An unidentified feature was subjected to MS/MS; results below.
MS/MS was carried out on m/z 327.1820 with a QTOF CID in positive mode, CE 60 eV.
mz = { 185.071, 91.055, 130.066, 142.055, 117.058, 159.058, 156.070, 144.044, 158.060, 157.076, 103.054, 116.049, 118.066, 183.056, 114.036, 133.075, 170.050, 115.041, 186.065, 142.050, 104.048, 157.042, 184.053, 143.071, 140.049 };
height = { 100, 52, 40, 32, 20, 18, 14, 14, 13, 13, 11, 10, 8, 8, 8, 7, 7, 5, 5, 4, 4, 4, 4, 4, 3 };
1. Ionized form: [M+H]+
2. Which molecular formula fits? C18H22N4O2
3. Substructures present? amide; lactam; benzene ring; pyrazole
4. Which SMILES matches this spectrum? c1(-n2cc(C(=O)NC3CCC(=O)NC3(C)C)cn2)ccccc1C
